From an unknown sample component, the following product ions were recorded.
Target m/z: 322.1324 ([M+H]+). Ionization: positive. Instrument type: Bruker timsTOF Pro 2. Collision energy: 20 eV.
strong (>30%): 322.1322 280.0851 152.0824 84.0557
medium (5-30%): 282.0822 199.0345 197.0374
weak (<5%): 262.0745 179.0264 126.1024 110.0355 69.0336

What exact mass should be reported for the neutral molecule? 321.1244
Deduce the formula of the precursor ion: C16H21ClN3O2+
Fragmentation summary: 280.0851 C13H15ClN3O2+, 152.0824 C7H10N3O+, 84.0557 C3H6N3+
m/z 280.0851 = C13H15ClN3O2+
What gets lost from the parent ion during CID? C3H6 (propene) to 280.0851
Molecular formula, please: C16H20ClN3O2
Index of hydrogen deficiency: 8
Functional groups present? amide; benzene ring; pyrazole; aryl chloride
Annotation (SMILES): CC(C)n1nccc1NC(=O)CCCOc1ccc(Cl)cc1
Any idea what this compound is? 4-(4-chlorophenoxy)-N-[1-(propan-2-yl)-1H-pyrazol-5-yl]butanamide
